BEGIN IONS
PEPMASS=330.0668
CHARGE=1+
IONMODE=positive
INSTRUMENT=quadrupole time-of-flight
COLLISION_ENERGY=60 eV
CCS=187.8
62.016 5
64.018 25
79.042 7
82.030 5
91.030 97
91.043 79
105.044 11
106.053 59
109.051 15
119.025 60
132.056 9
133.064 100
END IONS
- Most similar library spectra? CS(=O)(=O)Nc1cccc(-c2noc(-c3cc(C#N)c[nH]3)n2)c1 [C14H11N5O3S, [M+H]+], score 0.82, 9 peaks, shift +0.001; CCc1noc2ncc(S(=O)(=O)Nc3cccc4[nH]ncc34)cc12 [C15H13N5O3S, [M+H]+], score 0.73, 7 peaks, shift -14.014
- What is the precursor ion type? [M+H]+
- Anyone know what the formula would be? C14H11N5O3S
- Identify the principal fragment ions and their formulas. 132.056 C7H6N3+, 119.025 C6H3N2O+, 91.043 C6H5N+, 91.030 C5H3N2+, 64.018 C4H2N+
- Compound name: N-{4-[5-(4-cyano-1H-pyrrol-2-yl)-1,2,4-oxadiazol-3-yl]phenyl}methanesulfonamide
- Compound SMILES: S(C)(=O)(=O)Nc1ccc(-c2noc(-c3cc(C#N)c[nH]3)n2)cc1
